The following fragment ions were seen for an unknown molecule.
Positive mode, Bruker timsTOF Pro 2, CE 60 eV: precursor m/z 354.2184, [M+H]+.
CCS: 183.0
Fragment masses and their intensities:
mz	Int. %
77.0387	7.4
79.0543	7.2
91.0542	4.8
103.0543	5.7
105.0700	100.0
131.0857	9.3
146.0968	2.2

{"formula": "C21H27N3O2", "smiles": "CC(C)n1cc(C2OCCC2C(=O)N2CCCc3ccccc3C2)cn1"}
